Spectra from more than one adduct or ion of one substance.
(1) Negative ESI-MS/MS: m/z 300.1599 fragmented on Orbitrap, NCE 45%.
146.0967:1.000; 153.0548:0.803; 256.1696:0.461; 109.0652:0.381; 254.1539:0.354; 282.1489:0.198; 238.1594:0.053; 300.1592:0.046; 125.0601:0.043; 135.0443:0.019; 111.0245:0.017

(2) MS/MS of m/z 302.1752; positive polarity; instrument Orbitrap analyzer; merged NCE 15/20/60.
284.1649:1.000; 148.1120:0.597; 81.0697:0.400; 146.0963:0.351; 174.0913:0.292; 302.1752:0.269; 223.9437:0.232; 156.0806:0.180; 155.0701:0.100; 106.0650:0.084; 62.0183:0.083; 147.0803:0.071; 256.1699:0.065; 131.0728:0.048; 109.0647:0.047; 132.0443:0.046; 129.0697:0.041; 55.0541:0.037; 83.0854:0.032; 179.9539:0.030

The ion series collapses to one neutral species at 301.1672 from 300.1599 as [M-H]-; 301.1679 from 302.1752 as [M+H]+.
Formula: C18H23NO3
Fragments: from the [M+H]+ precursor, 284.1649 C18H22NO2+, 174.0913 C11H12NO+, 148.1120 C10H14N+, 146.0963 C10H12N+, 81.0697 C6H9+
Smiles: O=C(O)C1CCCCC1C(=O)Nc1cccc2c1CCCC2
